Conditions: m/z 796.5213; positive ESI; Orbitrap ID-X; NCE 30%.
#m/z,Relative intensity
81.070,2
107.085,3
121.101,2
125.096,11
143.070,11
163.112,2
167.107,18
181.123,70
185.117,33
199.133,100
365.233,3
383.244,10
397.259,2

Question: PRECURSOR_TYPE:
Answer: [M+NH4]+
Question: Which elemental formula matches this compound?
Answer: C43H70O12
Question: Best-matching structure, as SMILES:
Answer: CCC1CC2CCC(O2)C(C)C(=O)OC(CC)CC2CCC(O2)C(C)C(=O)OC(CC)CC2CCC(O2)C(C)C(=O)OC(C)CC2CCC(O2)C(C)C(=O)O1
Question: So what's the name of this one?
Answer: Trinactin
Question: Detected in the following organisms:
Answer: Streptomyces griseus, Streptomyces globisporus and others
